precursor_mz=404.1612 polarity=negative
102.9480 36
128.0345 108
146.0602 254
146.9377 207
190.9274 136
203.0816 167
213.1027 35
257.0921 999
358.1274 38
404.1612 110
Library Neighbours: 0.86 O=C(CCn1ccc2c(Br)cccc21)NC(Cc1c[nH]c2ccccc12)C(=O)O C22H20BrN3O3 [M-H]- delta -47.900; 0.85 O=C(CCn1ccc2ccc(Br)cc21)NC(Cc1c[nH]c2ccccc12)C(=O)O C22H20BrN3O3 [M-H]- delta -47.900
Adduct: [M-H]-
Formula: C23H23N3O4
Fragments: 257.0921 C14H13N2O3-; 213.1027 C13H13N2O-; 203.0816 C11H11N2O2-; 146.0602 C9H8NO-; 128.0345 C5H6NO3-
Class: Organic acids and derivatives / Carboxylic acids and derivatives
Smiles: COc1ccc2c(ccn2CCC(=O)NC(Cc2c[nH]c3ccccc23)C(=O)O)c1
Instrument: Orbitrap ID-X
Collision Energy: NCE 20%
